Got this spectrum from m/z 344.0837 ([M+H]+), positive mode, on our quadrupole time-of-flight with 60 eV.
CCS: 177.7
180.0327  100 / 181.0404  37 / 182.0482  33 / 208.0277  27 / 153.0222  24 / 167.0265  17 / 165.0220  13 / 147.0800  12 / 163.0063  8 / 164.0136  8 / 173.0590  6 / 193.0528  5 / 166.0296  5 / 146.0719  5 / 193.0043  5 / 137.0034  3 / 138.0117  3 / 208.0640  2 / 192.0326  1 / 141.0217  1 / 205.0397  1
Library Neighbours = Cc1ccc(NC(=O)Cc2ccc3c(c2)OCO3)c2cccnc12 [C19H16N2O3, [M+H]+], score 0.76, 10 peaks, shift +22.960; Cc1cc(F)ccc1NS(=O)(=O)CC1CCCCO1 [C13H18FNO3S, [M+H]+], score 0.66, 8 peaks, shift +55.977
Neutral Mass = 343.0757
Formula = C14H18ClN3O3S
Fragments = 182.0482 C8H9ClN3+, 181.0404 C11H5N2O+, 180.0327 C8H7ClN3+
Groups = amide; sulfone; benzene ring; imidazole; aryl chloride
Smiles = CC(C)S(=O)(=O)C(C)C(=O)Nc1nc2cc(Cl)ccc2n1C
